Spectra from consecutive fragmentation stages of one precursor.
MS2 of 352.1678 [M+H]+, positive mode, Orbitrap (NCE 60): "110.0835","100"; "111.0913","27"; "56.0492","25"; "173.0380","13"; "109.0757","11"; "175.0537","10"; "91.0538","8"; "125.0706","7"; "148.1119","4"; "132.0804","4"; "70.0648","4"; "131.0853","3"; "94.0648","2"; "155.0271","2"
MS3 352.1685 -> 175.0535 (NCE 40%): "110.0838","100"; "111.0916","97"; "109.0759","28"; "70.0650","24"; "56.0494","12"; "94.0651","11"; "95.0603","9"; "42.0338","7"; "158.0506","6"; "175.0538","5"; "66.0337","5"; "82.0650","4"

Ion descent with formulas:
C17H26N3O3S+ -(C11H15NO)-> C6H11N2O2S+
Q: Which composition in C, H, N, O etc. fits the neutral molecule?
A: C17H25N3O3S
Q: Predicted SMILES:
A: n1(C)nc(C)c(S(=O)(=O)NCC(CC)(OC)c2ccccc2)c1C
